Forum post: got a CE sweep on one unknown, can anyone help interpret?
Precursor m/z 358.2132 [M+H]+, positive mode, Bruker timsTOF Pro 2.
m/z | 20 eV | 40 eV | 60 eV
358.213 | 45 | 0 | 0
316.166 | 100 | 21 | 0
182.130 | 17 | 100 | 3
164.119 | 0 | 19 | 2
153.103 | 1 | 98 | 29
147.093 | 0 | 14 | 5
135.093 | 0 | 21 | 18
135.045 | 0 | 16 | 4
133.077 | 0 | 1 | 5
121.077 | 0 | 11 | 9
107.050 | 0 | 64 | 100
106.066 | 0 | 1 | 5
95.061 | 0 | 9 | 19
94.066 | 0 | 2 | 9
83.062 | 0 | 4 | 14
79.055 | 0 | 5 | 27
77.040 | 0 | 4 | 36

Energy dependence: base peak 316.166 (C17H22N3O3+) at low CE -> 107.050 (C7H7O+) at high CE.
What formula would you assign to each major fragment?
316.166 C17H22N3O3+, 182.130 C9H16N3O+, 164.119 C9H14N3+, 153.103 C8H13N2O+, 147.093 C9H11N2+, 135.093 C8H11N2+, 135.045 C8H7O2+, 121.077 C7H9N2+
What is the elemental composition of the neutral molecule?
C20H27N3O3
Report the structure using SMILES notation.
CC(C)Oc1ccccc1CC(=O)N1CC(CO)C(c2cnn(C)c2)C1
